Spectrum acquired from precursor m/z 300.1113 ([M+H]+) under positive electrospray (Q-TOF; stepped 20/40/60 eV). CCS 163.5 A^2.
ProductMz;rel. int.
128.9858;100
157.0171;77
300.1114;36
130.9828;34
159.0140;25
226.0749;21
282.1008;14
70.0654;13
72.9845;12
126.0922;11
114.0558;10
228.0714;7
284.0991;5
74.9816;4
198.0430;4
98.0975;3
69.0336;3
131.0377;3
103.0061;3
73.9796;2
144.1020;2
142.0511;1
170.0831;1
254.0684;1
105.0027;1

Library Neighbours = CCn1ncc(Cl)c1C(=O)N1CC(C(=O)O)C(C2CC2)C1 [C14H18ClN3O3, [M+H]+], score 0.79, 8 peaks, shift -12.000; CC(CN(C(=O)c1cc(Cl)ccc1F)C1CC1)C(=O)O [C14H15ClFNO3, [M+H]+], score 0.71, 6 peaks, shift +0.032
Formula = C13H18ClN3O3
Smiles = CCn1ncc(Cl)c1C(=O)N(CC(C)C(=O)O)C1CC1
